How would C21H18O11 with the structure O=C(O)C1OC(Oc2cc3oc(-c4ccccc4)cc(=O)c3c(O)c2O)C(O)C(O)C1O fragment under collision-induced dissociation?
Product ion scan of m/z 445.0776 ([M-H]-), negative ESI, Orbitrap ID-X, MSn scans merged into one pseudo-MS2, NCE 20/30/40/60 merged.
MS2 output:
- large: 269.0440
- medium: 65.0032; 85.0294; 113.0242; 136.9881; 139.0037; 169.0658; 197.0604; 223.0394; 241.0498
- small: 41.0031; 95.0138; 111.0089; 141.0710; 143.0503; 167.0502; 171.0451; 175.0243; 195.0447; 251.0339
